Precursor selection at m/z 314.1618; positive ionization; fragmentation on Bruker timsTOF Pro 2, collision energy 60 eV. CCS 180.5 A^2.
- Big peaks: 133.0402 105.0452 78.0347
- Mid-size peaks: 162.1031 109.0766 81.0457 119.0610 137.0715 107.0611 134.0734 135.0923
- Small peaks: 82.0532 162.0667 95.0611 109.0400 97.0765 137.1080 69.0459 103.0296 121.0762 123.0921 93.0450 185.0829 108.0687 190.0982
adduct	[M+H]+
formula	C16H19N5O2
smiles	CCn1ccnc1C1OCCC1NC(=O)c1cc(C#N)cn1C
name	4-cyano-N-[(2S,3S)-2-(1-ethyl-1H-imidazol-2-yl)oxolan-3-yl]-1-methyl-1H-pyrrole-2-carboxamide
